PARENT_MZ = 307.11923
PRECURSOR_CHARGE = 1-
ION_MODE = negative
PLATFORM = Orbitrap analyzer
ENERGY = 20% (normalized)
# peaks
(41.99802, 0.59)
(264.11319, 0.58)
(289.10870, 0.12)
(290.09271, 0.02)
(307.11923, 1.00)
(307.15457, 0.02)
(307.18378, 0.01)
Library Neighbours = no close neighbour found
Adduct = [M-H]-
Candidate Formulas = C14H20ClF3N2 (-0.7 ppm), C17H24OS2 (-1.1 ppm), C16H20O6 (+1.7 ppm), C10H13FN10O (+2.3 ppm), C17H16N4O2 (-2.7 ppm); 19 CHNOPSFCl formulas within 5 ppm
Formula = C17H16N4O2
Fragments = 289.10870 C17H13N4O-, 264.11319 C16H14N3O-, 41.99802 CNO-
Rdbe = 12
Smiles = NC(=O)Cn1c(CNC(=O)c2ccccc2)nc2ccccc21
